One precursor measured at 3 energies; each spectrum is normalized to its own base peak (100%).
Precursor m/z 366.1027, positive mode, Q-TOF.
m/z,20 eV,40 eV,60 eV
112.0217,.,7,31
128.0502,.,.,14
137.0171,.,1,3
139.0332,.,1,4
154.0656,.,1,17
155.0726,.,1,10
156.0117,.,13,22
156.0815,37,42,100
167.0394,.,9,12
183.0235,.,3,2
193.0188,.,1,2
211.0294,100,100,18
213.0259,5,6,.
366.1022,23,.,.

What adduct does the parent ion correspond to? [M+H]+
Which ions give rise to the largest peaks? 167.0394 C6H7N4S+; 156.0815 C11H10N+; 154.0656 C11H8N+; 128.0502 C9H6N+
Composition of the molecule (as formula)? C18H15N5O2S
Translate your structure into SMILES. Cc1nc(-c2nnc[nH]2)sc1C(=O)OC(C)c1cnc2ccccc2c1
